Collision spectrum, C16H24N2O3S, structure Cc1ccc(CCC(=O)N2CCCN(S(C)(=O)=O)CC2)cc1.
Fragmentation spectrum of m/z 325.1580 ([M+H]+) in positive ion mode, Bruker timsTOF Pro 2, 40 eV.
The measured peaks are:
abundant (> 30 %):
101.1075 [C5H13N2+]; 105.0700 [C8H9+]; 119.0857 [C9H11+]; 179.0853
less abundant (5–30 %):
99.0917 [C5H11N2+]; 181.0810
low abundance (≤ 5 %):
77.0387 [C6H5+]; 79.0538 [C6H7+]; 91.0541 [C7H7+]; 103.0538 [C8H7+]; 117.0700 [C9H9+]; 136.0427 [C4H10NO2S+]; 151.0537 [C4H11N2O2S+]
CCS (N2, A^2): 171.7
